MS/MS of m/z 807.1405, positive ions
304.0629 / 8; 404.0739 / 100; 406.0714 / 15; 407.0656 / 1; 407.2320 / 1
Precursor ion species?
[2M+H]+
What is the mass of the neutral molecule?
403.0660
Write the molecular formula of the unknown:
C18H17N3O4S2
MS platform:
Bruker timsTOF Pro 2
CE:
40 eV
Collision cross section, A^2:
281.6
